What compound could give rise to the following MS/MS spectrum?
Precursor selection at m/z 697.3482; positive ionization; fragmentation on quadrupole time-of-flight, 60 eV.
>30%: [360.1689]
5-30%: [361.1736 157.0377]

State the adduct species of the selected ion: [2M+Na]+
Which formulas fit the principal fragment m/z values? 360.1689 C20H23N3NaO2+, 157.0377 C7H6N2NaO+
Deduce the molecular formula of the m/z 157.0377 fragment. C7H6N2NaO+
Which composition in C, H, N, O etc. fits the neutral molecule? C20H23N3O2
Molecular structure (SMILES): CC1(c2ccccc2)CCCN(C(=O)CNC(=O)c2ccccn2)C1
